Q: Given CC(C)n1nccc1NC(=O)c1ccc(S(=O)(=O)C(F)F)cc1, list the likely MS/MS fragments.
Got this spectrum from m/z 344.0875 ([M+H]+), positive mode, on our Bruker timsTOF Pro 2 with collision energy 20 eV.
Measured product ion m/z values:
moz = [302.0414, 344.0883, 284.0307, 304.0391, 187.0748, 179.0340]
intensity = [1.00, 0.20, 0.06, 0.06, 0.03, 0.03]
CCS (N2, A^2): 184.1
